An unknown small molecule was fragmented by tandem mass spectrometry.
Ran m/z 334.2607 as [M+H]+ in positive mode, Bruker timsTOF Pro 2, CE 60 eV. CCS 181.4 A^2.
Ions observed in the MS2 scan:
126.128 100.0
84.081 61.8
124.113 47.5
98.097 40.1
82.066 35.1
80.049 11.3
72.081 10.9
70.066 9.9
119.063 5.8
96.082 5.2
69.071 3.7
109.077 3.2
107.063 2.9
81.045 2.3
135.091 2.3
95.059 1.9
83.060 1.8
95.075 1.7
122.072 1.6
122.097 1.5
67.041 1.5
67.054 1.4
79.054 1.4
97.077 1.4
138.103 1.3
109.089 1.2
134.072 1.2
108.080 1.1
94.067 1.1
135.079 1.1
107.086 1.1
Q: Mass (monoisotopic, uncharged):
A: 333.2529
Q: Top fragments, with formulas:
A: 126.128 C8H16N+; 124.113 C8H14N+; 98.097 C6H12N+; 84.081 C5H10N+; 82.066 C5H8N+
Q: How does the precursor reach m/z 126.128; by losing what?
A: C10H16N4O
Q: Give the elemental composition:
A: C18H31N5O
Q: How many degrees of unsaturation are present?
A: 6
Q: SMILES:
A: CCCN1CCC(NC2CCC(=O)NC2c2cnn(CC)c2)CC1
